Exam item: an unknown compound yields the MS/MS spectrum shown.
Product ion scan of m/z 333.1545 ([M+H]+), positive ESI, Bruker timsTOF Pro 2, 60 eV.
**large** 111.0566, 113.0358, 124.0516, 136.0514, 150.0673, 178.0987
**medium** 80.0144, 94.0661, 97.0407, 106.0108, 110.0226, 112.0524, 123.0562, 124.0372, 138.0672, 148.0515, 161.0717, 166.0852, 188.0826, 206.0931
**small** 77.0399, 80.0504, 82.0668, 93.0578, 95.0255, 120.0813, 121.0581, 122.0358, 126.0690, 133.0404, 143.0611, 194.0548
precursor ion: C14H20F3N4O2+
fragments: 206.0931 C10H12N3O2+, 124.0372 C4H5F3N+, 106.0108 C3H2F2NO+
formula: C14H19F3N4O2
name: 1-(6-ethoxypyridazin-3-yl)-N-(2,2,2-trifluoroethyl)piperidine-3-carboxamide
smiles: c1cc(N2CCCC(C(=O)NCC(F)(F)F)C2)nnc1OCC
